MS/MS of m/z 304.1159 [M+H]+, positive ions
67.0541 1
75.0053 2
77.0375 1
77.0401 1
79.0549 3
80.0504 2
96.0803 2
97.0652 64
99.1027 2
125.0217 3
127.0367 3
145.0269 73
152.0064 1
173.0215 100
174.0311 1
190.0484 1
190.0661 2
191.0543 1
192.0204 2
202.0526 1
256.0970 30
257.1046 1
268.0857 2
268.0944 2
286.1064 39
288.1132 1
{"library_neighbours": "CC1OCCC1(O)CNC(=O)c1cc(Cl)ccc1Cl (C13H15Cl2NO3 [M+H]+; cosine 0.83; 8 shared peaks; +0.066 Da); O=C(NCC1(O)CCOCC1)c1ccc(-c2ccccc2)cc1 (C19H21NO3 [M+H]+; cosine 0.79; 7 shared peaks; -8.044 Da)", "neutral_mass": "303.1082", "candidate_formulas": "C14H16F3NO3 (+1.3 ppm), C12H21N3O2S2 (+3.6 ppm), C8H19ClFN5O4 (-7.7 ppm); 43 CHNOPSFCl formulas within 10 ppm", "formula": "C14H16F3NO3", "smiles": "O1CCC(O)(CNC(=O)c2ccc(C(F)(F)F)cc2)CC1", "instrument": "Bruker timsTOF Pro 2", "collision_energy": "stepped 20/40/60 eV", "ccs": "168.6"}
